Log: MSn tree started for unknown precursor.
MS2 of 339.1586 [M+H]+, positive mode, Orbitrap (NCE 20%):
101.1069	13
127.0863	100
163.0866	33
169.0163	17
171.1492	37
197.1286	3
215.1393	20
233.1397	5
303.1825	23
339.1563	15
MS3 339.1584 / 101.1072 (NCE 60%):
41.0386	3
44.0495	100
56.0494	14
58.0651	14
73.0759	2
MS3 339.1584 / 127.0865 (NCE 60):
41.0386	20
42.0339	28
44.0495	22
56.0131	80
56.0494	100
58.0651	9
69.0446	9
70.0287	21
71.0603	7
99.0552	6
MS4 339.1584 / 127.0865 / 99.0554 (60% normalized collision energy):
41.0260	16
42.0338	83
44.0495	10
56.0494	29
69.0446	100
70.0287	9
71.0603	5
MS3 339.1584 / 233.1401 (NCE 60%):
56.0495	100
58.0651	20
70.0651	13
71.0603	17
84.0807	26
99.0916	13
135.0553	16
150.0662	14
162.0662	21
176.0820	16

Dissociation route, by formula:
C16H24ClN4O2+, minus C11H11ClN2O2 gives C5H13N2+
C16H24ClN4O2+, minus C10H13ClN2O gives C6H11N2O+, minus C2H4 gives C4H7N2O+
C16H24ClN4O2+, minus C4H7ClO gives C12H17N4O+
Formula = C16H23ClN4O2
Smiles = Cc1c(Cl)cncc1NC(=O)N1CCCN(C(=O)C(C)C)CC1
